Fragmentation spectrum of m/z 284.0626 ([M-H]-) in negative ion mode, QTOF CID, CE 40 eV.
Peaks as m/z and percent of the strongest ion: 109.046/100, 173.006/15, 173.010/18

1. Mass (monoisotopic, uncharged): 285.0696
2. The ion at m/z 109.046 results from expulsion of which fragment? C3H5N5O2S
3. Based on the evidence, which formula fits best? C10H12FN5O2S
4. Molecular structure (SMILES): Cc1cc(S(=O)(=O)NCc2nnnn2C)ccc1F
